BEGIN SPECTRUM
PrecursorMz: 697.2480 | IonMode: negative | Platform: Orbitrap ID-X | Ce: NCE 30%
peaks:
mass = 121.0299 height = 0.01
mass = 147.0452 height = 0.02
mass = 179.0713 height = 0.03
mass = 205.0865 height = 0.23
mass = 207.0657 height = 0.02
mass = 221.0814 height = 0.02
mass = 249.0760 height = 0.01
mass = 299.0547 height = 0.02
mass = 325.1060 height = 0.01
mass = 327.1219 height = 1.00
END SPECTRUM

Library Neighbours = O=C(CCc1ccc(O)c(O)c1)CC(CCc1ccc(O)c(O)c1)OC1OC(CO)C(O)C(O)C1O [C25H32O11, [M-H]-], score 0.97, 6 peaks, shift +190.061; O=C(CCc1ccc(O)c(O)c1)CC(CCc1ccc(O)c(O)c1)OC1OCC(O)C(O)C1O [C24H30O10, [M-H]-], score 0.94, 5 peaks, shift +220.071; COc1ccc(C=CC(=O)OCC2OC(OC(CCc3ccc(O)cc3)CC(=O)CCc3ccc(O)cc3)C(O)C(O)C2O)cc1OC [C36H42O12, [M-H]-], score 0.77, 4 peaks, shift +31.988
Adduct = [M-H]-
Formula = C36H42O14
Fragments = 327.1219 C19H19O5-, 205.0865 C12H13O3-, 179.0713 C10H11O3-
Class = Diarylheptanoids / Linear diarylheptanoids
Smiles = COc1ccc(C=CC(=O)OCC2OC(OC(CCc3ccc(O)c(O)c3)CC(=O)CCc3ccc(O)c(O)c3)C(O)C(O)C2O)cc1OC
